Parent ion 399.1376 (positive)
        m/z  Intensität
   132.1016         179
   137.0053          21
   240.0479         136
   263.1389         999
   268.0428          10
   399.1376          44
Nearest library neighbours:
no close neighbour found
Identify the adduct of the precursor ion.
[M+H]+
Formula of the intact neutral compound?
C21H22N2O4S
Calculated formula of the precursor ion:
C21H23N2O4S+
Please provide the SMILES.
c1cccc(C(C(=O)N2CC(CO)C(CO)C2)n2sc3ccccc3c2=O)c1
Instrument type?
Orbitrap ID-X
Collision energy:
NCE 15%
